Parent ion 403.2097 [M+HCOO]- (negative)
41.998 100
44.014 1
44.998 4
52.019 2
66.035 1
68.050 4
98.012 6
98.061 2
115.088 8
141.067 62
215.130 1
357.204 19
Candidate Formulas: C18H26N6O2 (-0.6 ppm), C10H28ClFN10O (-1.4 ppm), C17H30N2O6 (+3.1 ppm), C23H31FS (-4.3 ppm); 19 CHNOPSFCl formulas within 5 ppm
Formula: C18H26N6O2
Fragments: 357.204 C18H25N6O2-; 141.067 C6H9N2O2-; 115.088 C5H11N2O-; 98.012 C3H2N2O2-; 41.998 CNO-
Neutral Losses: CH2O2 (formic acid from the adduct) to 357.204
Groups: amide; urea; pyridine; pyrazole
Name: (2S)-2-({[1-(4-methylpyridin-2-yl)-5-propyl-1H-pyrazol-4-yl]carbamoyl}amino)pentanamide
Smiles: CCCc1c(NC(=O)NC(CCC)C(N)=O)cnn1-c1cc(C)ccn1
Instrument: Orbitrap ID-X, MSn scans merged into one pseudo-MS2
Collision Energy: NCE 15/20/40/60 merged
